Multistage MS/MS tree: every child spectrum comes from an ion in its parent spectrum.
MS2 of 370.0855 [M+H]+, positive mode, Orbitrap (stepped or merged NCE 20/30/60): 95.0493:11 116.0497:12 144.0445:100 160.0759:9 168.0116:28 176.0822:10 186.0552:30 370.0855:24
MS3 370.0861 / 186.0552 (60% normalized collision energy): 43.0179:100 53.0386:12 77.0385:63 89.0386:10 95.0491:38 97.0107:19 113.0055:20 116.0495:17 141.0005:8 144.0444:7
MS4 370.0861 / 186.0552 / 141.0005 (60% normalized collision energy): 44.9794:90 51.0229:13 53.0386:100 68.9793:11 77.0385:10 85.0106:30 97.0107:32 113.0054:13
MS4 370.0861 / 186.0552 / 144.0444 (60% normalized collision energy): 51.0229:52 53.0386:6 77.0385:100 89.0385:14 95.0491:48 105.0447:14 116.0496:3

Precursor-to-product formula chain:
C18H16N3O4S+, minus C7H8N2O2S gives C11H8NO2+, minus C2H2O gives C9H6NO+
Which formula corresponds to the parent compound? C18H15N3O4S
Inferred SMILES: o1nc(-c2ccccc2)c(C(=O)NN=C(C)c2ccc(C(=O)O)s2)c1C
Putative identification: 5-{N-[(5-methyl-3-phenyl-4-isoxazolyl)carbonyl]ethanehydrazonoyl}-2-thiophenecarboxylic acid
